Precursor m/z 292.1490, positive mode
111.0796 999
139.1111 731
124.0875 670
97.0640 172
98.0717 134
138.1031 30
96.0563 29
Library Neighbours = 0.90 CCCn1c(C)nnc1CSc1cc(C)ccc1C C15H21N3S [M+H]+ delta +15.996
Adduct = [M+H]+
Candidate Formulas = C15H21N3OS (+4.1 ppm), C14H23ClFNO2 (+5.5 ppm), C12H17N7O2 (-9.1 ppm), C14H20F3NO2 (-9.9 ppm); 22 CHNOPSFCl formulas within 10 ppm
Formula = C15H21N3OS
Fragments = 124.0875 C6H10N3+; 98.0717 C4H8N3+
Smiles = CCCn1c(C)nnc1CS(=O)c1cc(C)ccc1C
Instrument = Bruker timsTOF Pro 2
Collision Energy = stepped 20/40/60 eV
Ccs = 161.8
